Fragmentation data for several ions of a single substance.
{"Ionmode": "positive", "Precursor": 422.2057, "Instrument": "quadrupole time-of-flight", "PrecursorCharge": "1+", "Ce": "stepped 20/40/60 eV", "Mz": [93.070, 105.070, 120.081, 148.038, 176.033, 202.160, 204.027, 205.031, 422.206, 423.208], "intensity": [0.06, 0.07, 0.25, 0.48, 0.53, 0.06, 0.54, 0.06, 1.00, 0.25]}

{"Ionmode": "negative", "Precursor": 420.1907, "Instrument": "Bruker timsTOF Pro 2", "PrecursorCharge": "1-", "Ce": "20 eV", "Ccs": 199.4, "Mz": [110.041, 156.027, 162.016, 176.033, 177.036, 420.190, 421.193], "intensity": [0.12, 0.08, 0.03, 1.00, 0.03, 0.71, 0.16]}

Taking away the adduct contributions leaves 421.1984 from 422.2057 as [M+H]+, 421.1980 from 420.1907 as [M-H]-.
Composition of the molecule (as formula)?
C22H26F3N3O2
Exercise: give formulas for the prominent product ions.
from the [M+H]+ precursor, 204.027 C8H5F3NO2+, 176.033 C7H5F3NO+, 148.038 C6H5F3N+, 120.081 C8H10N+, 105.070 C8H9+
Putative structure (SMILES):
CC1CCCN(Cc2ccccc2CNC(=O)Cn2cc(C(F)(F)F)ccc2=O)C1
